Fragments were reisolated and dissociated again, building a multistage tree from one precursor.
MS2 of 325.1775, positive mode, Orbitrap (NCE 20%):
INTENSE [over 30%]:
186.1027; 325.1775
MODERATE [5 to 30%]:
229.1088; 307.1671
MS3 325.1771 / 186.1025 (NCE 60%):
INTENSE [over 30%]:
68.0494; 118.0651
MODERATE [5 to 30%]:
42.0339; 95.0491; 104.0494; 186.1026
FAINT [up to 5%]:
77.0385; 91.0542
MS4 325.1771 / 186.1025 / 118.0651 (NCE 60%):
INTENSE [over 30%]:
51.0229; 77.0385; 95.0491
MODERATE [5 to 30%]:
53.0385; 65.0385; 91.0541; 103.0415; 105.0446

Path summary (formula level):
C17H21N6O+, minus C6H9N3O gives C11H12N3+
ADDUCT: [M+H]+
FORMULA: C17H20N6O
SMILES: Cc1cc(C(=O)NCCc2nnc(-c3ccccc3)n2C)n(C)n1
